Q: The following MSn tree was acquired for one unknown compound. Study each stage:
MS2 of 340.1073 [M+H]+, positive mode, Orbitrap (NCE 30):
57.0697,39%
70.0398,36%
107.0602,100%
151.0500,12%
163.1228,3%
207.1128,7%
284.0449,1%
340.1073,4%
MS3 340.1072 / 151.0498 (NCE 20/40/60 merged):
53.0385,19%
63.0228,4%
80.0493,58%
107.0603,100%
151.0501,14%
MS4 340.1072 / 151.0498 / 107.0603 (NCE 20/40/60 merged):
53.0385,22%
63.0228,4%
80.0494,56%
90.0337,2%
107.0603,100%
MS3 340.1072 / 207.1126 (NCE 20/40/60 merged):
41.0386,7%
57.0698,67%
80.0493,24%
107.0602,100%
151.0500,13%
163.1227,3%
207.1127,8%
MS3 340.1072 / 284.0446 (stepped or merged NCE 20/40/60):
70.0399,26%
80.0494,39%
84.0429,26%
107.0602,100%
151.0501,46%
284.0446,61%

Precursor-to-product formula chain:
C13H18N5O4S+, minus C4H8 gives C9H10N5O4S+
1. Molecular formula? C13H17N5O4S
2. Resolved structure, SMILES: CCCCOC(=O)Nc1ccc(S(=O)(=O)Nn2cnnc2)cc1
